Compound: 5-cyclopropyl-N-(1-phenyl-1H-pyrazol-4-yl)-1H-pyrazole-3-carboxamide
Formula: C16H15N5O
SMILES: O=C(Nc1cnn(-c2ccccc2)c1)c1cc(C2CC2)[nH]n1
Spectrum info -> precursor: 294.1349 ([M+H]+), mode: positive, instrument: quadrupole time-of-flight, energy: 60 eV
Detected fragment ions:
# Large (30-100%)
135.056 [C7H7N2O+]	77.039 [C6H5+]
# Medium (5-30%)
116.050	106.066	80.050
# Small (0-5%)
131.061	104.050	89.039	79.054 [C6H7+]	79.018	67.029 [C3H3N2+]
Collision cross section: 176.8
